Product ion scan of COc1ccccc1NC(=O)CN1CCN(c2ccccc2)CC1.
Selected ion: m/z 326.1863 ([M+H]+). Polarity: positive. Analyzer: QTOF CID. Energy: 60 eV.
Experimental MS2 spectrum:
large [>30%]: 77.0389 [C6H5+]	104.0499 [C7H6N+]	132.0814 [C9H10N+]	160.1002 [C10H12N2+]
medium [5-30%]: 70.0656 [C4H8N+]	91.0547 [C7H7+]	117.0574 [C8H7N+]	118.0655 [C8H8N+]	120.0811 [C8H10N+]	145.0763 [C9H9N2+]	159.0918 [C10H11N2+]
small [<5%]: 131.0614 [C8H7N2+]
